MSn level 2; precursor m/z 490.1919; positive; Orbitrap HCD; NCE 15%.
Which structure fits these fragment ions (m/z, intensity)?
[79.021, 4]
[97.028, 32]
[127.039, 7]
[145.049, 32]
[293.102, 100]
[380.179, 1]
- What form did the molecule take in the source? [M+NH4]+
- Monoisotopic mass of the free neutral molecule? 472.1581
- Anyone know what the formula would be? C21H28O12
- Parent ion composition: C21H32NO12+
- What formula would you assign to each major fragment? 293.102 C15H17O6+; 145.049 C6H9O4+; 127.039 C6H7O3+; 97.028 C5H5O2+
- What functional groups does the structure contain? ester; alcohol; glycoside; benzene ring
- In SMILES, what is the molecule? OC1C(CO)OC(OC2(CO)OC(CO)C(OC(=O)C=Cc3ccccc3)C2O)C(O)C1O
